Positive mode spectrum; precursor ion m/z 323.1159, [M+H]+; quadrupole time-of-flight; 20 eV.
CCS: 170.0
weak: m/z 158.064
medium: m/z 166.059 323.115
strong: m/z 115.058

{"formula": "C12H17F3N4OS", "fragments": "166.059 C5H7F3N3+, 158.064 C7H12NOS+, 115.058 C6H11S+", "smiles": "C1CCC(C)(CNC(=O)Nc2cnn(CC(F)(F)F)c2)S1", "name": "3-[(2-methylthiolan-2-yl)methyl]-1-[1-(2,2,2-trifluoroethyl)-1H-pyrazol-4-yl]urea"}
